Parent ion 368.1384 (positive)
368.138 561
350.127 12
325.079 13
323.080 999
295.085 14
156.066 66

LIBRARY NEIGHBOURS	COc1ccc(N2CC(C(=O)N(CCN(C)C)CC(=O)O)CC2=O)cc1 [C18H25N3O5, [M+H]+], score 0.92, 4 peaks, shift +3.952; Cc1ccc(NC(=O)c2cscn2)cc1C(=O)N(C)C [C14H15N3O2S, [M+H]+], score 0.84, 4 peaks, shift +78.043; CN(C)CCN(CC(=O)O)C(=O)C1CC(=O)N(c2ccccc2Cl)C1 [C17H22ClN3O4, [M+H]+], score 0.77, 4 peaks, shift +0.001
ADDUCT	[M+H]+
NEUTRAL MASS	367.1299
FORMULA	C17H22ClN3O4
RDBE	8
SMILES	CN(C)CCN(CC(=O)O)C(=O)C1CC(=O)N(c2ccc(Cl)cc2)C1
NAME	2-{1-[1-(4-chlorophenyl)-5-oxopyrrolidin-3-yl]-N-[2-(dimethylamino)ethyl]formamido}acetic acid
INSTRUMENT	Bruker timsTOF Pro 2
COLLISION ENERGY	20 eV
CCS	186.2
